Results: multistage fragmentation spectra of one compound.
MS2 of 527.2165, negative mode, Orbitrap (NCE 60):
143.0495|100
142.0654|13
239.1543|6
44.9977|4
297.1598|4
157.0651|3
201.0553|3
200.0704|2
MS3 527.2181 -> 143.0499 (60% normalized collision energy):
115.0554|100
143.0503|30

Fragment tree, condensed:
C31H31N2O6- -(C21H24N2O5)-> C10H7O-
Question: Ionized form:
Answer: [M+HCOO]-
Question: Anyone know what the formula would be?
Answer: C30H30N2O4
Question: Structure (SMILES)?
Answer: c1cc(OCC(=O)NC2CCCCC2NC(=O)COc2ccc3ccccc3c2)cc2ccccc12
